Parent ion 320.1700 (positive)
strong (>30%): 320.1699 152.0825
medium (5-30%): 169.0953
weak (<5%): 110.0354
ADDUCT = [M+H]+
FORMULA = C13H20F3N5O
FRAGMENTS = 169.0953 C6H12F3N2+; 152.0825 C7H10N3O+; 110.0354 C4H4N3O+
GROUPS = tertiary amine, urea, piperazine, pyrazole, trifluoromethyl
SMILES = CCCn1cc(NC(=O)N2CCN(CC(F)(F)F)CC2)cn1
INSTRUMENT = Bruker timsTOF Pro 2
COLLISION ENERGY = 20 eV
CCS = 180.9
